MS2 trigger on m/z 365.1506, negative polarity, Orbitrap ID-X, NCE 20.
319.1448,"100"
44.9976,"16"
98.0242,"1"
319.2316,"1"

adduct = [M+HCOO]-
candidate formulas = C12H21F5N2O2 (+0.2 ppm), C20H20N2O2 (-0.3 ppm), C13H25F4O2P (-1.4 ppm); 18 CHNOPSFCl formulas within 5 ppm
formula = C20H20N2O2
fragments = 319.1448 C20H19N2O2-
groups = amide, ketone, benzene ring, indole
smiles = O=C(CCC(=O)c1ccccc1)NCCc1c[nH]c2ccccc12
